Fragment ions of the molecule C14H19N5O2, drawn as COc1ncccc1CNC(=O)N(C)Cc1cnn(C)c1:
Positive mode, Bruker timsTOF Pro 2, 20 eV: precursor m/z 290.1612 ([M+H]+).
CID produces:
{92.050, 30}(C6H6N+) {95.061, 92}(C5H7N2+) {122.061, 124}(C7H8NO+) {165.067, 999}(C8H9N2O2+) {204.114, 28} {290.162, 41}(C14H20N5O2+)
CCS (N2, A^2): 165.9
